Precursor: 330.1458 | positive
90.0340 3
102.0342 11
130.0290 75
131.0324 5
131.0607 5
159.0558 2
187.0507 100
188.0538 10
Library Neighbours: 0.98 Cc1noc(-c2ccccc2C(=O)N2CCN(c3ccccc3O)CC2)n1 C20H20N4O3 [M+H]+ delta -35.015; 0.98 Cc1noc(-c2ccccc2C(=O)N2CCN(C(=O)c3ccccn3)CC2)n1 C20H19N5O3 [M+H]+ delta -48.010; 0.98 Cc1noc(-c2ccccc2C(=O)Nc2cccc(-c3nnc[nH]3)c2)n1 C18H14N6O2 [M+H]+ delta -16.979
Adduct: [M+H]+
Formula: C17H19N3O4
Smiles: Cc1noc(-c2ccccc2C(=O)NCC2OC(=O)CC2(C)C)n1
Name: N-[(3,3-dimethyl-5-oxooxolan-2-yl)methyl]-2-(3-methyl-1,2,4-oxadiazol-5-yl)benzamide
Instrument: Bruker timsTOF Pro 2
Collision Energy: 40 eV
